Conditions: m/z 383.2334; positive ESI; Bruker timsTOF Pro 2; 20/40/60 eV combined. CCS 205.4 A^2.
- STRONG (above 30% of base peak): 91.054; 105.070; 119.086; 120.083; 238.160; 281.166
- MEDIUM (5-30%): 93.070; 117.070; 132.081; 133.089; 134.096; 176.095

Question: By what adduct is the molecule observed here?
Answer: [M+H]+
Question: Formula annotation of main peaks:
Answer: 281.166 C18H21N2O+, 119.086 C9H11+, 105.070 C8H9+
Question: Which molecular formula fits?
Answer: C23H30N2O3
Question: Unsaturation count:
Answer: 10
Question: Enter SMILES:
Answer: CCc1ccc(CNC(=O)NCc2ccc(COC3CCOCC3)cc2)cc1
